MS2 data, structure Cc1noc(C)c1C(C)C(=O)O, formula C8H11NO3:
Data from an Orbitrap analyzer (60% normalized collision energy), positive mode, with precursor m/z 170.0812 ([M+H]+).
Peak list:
+++ >30%	43.0176 [C2H3O+]
++ 5-30%	42.0336 82.0647 [C5H8N+] 110.0596 [C6H8NO+] 55.0539
+ <5%	67.0412 [C4H5N+] 65.0382 63.0225 58.0648 68.0491 [C4H6N+] 41.0384 [C3H5+] 108.0439 [C6H6NO+] 69.0331 80.0490 [C5H6N+] 90.0334 [C6H4N+]
